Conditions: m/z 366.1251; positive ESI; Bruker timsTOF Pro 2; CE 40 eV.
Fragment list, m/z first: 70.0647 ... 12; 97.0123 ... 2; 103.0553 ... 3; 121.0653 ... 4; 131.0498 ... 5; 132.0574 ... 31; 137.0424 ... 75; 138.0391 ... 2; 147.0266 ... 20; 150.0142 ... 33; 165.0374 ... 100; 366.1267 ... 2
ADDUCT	[M+Na]+
FORMULA	C18H21N3O2S
SMILES	Cc1ccc(C2CC2C(=O)N2CCCC2c2noc(C3CC3)n2)s1
